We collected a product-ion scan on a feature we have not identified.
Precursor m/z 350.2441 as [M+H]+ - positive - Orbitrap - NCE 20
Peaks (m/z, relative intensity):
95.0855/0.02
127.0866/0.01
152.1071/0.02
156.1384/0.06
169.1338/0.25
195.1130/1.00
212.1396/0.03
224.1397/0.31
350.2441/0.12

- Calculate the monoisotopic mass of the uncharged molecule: 349.2365
- Which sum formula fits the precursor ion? C19H32N3O3+
- Peak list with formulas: 224.1397 C11H18N3O2+; 212.1396 C10H18N3O2+; 195.1130 C10H15N2O2+; 169.1338 C9H17N2O+; 156.1384 C9H18NO+
- Propose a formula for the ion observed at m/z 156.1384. C9H18NO+
- What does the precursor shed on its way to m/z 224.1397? C8H14O
- Molecular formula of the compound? C19H31N3O3
- Degrees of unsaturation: 6
- Structural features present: amide; urea; piperidine
- Structure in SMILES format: CC(C)(CNC(=O)NC1CCN(C(=O)C2CC2)CC1)C1=CCOCC1
